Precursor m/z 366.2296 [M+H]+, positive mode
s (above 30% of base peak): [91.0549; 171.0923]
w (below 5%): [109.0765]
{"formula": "C21H27N5O", "fragments": "171.0923 C11H11N2+; 91.0549 C7H7+", "smiles": "CCn1cc(C2OCCCC2NCc2cnn(Cc3ccccc3)c2)cn1", "instrument": "Bruker timsTOF Pro 2", "collision_energy": "40 eV", "ccs": "190.2"}
